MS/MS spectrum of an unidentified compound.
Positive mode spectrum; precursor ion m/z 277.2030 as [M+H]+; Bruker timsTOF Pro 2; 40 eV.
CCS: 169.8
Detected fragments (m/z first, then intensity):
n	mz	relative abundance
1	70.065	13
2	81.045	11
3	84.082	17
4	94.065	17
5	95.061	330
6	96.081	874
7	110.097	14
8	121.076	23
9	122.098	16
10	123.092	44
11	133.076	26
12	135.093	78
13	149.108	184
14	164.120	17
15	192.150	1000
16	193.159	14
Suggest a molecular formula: C15H24N4O
Putative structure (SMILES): CC(C(=O)NC1CC1)N1CCC(c2ccnn2C)CC1
